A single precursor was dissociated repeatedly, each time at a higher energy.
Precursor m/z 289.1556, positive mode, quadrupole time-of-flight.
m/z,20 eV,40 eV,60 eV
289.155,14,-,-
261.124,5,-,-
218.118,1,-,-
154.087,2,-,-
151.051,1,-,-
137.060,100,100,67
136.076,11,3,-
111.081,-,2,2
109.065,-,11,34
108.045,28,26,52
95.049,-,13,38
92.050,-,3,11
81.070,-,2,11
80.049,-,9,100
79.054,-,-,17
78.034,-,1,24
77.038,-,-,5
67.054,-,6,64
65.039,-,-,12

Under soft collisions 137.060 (C8H9O2+) leads; under hard collisions 80.049 (C5H6N+) leads.
Precursor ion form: [M+H]+. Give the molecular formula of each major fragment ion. 137.060 C8H9O2+; 136.076 C8H10NO+; 109.065 C7H9O+; 108.045 C6H6NO+; 95.049 C6H7O+; 92.050 C6H6N+; 81.070 C6H9+; 80.049 C5H6N+. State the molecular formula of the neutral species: C16H20N2O3. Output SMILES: CCOc1ncccc1CNC(=O)c1c(C)oc(C)c1C.
